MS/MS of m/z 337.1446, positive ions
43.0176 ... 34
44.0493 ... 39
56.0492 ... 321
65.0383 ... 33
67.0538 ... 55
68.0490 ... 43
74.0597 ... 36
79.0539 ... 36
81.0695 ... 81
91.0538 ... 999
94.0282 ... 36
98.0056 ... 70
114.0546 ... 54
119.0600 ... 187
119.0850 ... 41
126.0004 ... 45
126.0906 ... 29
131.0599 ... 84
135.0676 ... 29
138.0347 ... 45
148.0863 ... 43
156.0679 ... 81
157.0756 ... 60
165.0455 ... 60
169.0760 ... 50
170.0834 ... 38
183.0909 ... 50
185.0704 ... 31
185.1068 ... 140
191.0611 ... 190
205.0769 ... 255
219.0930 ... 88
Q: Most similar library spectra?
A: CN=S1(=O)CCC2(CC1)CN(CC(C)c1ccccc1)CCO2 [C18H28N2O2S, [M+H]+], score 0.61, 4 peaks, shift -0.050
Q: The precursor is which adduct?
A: [M+H]+
Q: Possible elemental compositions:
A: C22H16N4 (-0.5 ppm), C10H23ClF2N4O4 (-0.8 ppm), C19H17FN4O (-3.9 ppm); 30 CHNOPSFCl formulas within 5 ppm
Q: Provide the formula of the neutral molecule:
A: C19H17FN4O
Q: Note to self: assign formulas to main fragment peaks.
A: 219.0930 C12H12FN2O+, 205.0769 C11H10FN2O+, 191.0611 C10H8FN2O+, 185.1068 C12H13N2+, 156.0679 C10H8N2+, 131.0599 C8H7N2+, 119.0600 C7H7N2+, 56.0492 C3H6N+
Q: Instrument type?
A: Orbitrap ID-X
Q: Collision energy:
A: 60% (normalized)
